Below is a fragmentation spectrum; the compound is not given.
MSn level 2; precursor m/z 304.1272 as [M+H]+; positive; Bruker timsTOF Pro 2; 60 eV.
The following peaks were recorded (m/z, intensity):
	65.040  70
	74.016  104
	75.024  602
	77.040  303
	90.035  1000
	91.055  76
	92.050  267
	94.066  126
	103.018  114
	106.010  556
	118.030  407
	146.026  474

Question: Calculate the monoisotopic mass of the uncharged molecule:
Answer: 303.1195
Question: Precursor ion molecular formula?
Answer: C13H17F3N3O2+
Question: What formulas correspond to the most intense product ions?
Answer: 106.010 C3H2F2NO+, 103.018 C7H3O+
Question: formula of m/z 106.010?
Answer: C3H2F2NO+
Question: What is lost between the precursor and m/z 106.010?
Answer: C10H15FN2O
Question: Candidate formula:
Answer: C13H16F3N3O2
Question: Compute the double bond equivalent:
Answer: 6
Question: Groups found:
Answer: amide; urea; benzene ring; trifluoromethyl
Question: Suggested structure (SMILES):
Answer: C(N)(=O)Nc1cccc(C(=O)N(CCC)CC(F)(F)F)c1
Question: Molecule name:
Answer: 3-(carbamoylamino)-N-propyl-N-(2,2,2-trifluoroethyl)benzamide
